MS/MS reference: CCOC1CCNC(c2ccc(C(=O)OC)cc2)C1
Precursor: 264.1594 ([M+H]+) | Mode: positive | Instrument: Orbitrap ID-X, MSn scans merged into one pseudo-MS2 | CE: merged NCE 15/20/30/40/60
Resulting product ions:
264.1595	100
218.1176	84
145.1011	43
189.0909	37
73.0645	22
58.0650	21
105.0697	21
45.0334	19
55.0541	18
130.0776	18
117.0697	15
128.0619	13
